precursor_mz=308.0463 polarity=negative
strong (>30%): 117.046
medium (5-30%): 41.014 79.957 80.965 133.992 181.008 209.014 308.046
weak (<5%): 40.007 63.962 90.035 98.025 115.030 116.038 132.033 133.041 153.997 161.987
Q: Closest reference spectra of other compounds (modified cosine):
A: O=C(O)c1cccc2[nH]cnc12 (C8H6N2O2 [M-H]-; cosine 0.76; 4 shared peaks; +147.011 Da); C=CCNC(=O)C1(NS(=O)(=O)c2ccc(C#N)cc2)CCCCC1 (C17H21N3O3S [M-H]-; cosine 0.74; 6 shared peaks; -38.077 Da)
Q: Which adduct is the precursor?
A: [M-H]-
Q: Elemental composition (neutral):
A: C11H11N5O4S
Q: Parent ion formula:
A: C11H10N5O4S-
Q: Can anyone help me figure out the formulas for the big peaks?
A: 209.014 C7H5N4O2S-, 133.992 C3H4NO3S-, 98.025 C4H4NO2-, 79.957 O3S-, 63.962 O2S-
Q: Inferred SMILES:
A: O=S(=O)(NC1(C(=O)O)CC1)c1ccc(-n2cnnn2)cc1
Q: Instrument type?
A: Orbitrap ID-X, MSn scans merged into one pseudo-MS2
Q: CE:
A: merged NCE 20/30/40/60
